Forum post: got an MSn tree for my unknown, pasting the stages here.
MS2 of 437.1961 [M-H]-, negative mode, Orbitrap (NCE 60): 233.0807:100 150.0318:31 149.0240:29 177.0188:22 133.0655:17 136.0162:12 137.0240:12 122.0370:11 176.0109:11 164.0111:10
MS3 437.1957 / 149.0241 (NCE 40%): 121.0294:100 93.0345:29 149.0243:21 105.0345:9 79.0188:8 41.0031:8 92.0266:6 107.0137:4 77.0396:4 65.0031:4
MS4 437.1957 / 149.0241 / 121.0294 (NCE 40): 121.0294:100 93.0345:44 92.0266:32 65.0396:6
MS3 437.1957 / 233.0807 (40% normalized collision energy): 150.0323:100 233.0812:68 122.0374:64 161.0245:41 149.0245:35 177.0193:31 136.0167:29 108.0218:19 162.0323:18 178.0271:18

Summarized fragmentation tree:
C26H29O6-, minus C18H24O3 gives C8H5O3-, minus CO gives C7H5O2-
C26H29O6-, minus C13H16O2 gives C13H13O4-
FORMULA: C26H30O6
CLASS: Isoflavonoids / O-methylated isoflavonoids
NP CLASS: Shikimates and Phenylpropanoids; Isoflavonoids
NAME: Tomentosanol A
SMILES: C=CC(C)(C)c1cc(C2COc3cc(O)c(CC=C(C)C)c(O)c3C2=O)c(OC)cc1O
